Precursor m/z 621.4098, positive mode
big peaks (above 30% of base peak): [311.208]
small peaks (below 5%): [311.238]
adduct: [2M+H]+
formula: C15H26N4O3
precursor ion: C30H53N8O6+
fragments: 311.208 C15H27N4O3+
instrument: Bruker timsTOF Pro 2
collision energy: 20 eV
ccs: 236.6
